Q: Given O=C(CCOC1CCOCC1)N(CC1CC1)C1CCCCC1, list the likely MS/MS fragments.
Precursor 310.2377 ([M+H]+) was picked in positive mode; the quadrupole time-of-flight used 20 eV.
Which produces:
[126.092] 0.021; [144.103] 0.104; [154.160] 0.082; [156.103] 0.076; [172.134] 0.076; [184.134] 0.056; [208.170] 0.176; [226.181] 0.324; [228.161] 0.121; [238.181] 0.377; [256.192] 0.145; [310.238] 1.000
